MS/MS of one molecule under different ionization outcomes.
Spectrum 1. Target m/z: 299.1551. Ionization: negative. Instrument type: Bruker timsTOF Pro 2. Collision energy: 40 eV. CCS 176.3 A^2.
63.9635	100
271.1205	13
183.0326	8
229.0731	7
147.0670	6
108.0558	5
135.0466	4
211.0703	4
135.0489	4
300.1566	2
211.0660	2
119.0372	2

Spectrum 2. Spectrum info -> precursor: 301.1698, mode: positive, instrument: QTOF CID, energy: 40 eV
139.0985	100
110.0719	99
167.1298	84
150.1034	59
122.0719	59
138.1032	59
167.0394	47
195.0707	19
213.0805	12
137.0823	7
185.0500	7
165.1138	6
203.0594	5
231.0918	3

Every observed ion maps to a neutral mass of 300.1624 from 299.1551 as [M-H]-; 300.1625 from 301.1698 as [M+H]+.
formula: C13H24N4O2S
fragments: from the [M-H]- precursor, 147.0670 C7H7N4-; 135.0489 C5H11O2S-; 108.0558 C5H6N3-; 63.9635 O2S-
name: N-[(5-cyclobutyl-4-methyl-4H-1,2,4-triazol-3-yl)methyl]pentane-3-sulfonamide
smiles: CCC(CC)S(=O)(=O)NCc1nnc(C2CCC2)n1C
